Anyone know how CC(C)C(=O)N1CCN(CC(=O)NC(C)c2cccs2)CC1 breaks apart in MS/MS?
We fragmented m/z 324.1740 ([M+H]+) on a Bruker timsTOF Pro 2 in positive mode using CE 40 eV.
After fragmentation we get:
major (over 30%) | 111.027 [C6H7S+]
moderate (5 to 30%) | 77.039,99.092 [C5H11N2+],113.023,144.114 [C6H14N3O+]
minor (up to 5%) | 169.133 [C9H17N2O+]
Collision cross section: 186.9
